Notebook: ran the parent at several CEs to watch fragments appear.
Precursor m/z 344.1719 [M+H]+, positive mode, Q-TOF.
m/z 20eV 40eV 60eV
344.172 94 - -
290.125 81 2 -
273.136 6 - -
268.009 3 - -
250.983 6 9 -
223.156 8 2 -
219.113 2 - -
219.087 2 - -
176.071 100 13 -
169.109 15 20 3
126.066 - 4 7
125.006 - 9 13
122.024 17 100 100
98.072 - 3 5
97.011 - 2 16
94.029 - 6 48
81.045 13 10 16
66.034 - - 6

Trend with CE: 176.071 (C10H10NO2+) dominant early, 122.024 (C6H4NO2+) dominant late.
1. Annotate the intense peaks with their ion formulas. 290.125 C13H16N5O3+; 176.071 C10H10NO2+; 169.109 C7H13N4O+; 122.024 C6H4NO2+; 94.029 C5H4NO+; 81.045 C4H5N2+
2. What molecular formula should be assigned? C17H21N5O3
3. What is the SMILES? C1(c2nc(C)n[nH]2)CN(C(=O)c2ccc(OCC3CC3)nc2)CCO1
